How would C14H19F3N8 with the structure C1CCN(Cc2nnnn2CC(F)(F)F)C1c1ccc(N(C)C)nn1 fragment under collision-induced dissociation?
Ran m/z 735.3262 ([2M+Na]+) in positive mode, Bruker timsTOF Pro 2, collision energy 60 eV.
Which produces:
mzs = [205.1458, 176.1186, 177.1157, 379.1577, 174.1031]
intensities = [100, 27, 24, 16, 15]
